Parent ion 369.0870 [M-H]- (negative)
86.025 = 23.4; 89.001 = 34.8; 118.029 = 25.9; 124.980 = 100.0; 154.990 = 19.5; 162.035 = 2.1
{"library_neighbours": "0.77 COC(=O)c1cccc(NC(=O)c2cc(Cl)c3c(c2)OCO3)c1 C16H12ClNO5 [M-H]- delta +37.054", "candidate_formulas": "C9H17Cl2FN10O (-1.4 ppm), C10H20ClF4N4O2P (-1.6 ppm), C21H17F2O2P (+2.3 ppm), C16H19ClN2O6 (+3.0 ppm), C11H23Cl2F3N4S (-8.1 ppm); 141 CHNOPSFCl formulas within 10 ppm", "formula": "C16H19ClN2O6", "precursor_ion": "C16H18ClN2O6-", "fragments": "154.990 C7H4ClO2-; 124.980 C6H2ClO-; 118.029 C7H4NO-; 86.025 C3H4NO2-", "groups": "carboxylic acid; amide; tertiary amine; benzene ring; morpholine; aryl chloride", "smiles": "CN(CC(=O)O)CC1CN(C(=O)c2cc(Cl)c3c(c2)OCO3)CCO1", "instrument": "Bruker timsTOF Pro 2", "collision_energy": "60 eV", "ccs": "189.4"}
